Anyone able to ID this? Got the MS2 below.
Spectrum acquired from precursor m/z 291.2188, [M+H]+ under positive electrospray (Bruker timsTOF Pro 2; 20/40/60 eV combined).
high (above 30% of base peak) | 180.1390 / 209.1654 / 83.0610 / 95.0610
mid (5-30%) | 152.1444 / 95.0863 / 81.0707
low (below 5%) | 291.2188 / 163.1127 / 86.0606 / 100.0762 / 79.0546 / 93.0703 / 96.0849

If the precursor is [M+H]+, then M = 291.2188 - 1.0073 = 290.2115 Da.
Mass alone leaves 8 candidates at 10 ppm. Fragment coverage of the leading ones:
C13H27FN4O2 -1.0 ppm, 32%
C14H31N2O2P -2.7 ppm, 32%
C16H26N4O +3.0 ppm, 99%
C9H23FN10 +8.3 ppm, 91%
C13H30N4OS -8.6 ppm, 32%
Result: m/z 152.1444 explained (C10H18N+, C16H26N4O); not explained (C9H23FN10).
C16H26N4O is favoured by the fragmentation data (+3.0 ppm; RDBE 6).
Fragment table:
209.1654 C12H21N2O+, loss of C4H6N2
180.1390 C11H18NO+, loss of C5H9N3
163.1127 C11H15O+, loss of C5H12N4
152.1444 C10H18N+, loss of C6H9N3O
95.0863 C7H11+, loss of C9H16N4O
95.0610 C5H7N2+, loss of C11H20N2O
83.0610 C4H7N2+, loss of C12H20N2O
81.0707 C6H9+, loss of C10H18N4O
Candidate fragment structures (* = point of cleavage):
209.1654 *CNC(=O)N1CCCC2(CCCCC2)C1
180.1390 *C(=O)N1CCCC2(CCCCC2)C1
152.1444 *N1CCCC2(CCCCC2)C1
95.0610 *Cc1cnn(C)c1
Solution: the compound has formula C16H26N4O and SMILES O=C(NCc1cnn(C)c1)N1CCCC2(CCCCC2)C1.
